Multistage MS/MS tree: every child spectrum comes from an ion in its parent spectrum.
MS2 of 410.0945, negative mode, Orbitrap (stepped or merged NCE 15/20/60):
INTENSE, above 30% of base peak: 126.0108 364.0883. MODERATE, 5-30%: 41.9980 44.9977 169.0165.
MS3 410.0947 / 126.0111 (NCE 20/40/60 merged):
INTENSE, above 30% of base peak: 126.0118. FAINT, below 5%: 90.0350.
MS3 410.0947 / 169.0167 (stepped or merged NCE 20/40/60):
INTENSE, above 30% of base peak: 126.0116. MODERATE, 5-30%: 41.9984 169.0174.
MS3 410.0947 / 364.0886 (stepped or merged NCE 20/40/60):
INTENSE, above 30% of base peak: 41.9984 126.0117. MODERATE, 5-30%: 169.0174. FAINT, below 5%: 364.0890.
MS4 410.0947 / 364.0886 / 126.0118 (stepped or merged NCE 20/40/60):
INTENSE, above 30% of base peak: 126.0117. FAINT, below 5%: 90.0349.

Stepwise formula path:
C18H21ClN3O4S-, minus C12H16N2O4S gives C6H5ClN-
C18H21ClN3O4S-, minus C11H15NO3S gives C7H6ClN2O-
C18H21ClN3O4S-, minus CH2O2 gives C17H19ClN3O2S-, minus C11H14N2O2S gives C6H5ClN-
Which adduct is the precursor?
[M+HCOO]-
Molecular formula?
C17H20ClN3O2S
Proposed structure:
O=C(NCC(c1cccs1)N1CCOCC1)Nc1cccc(Cl)c1
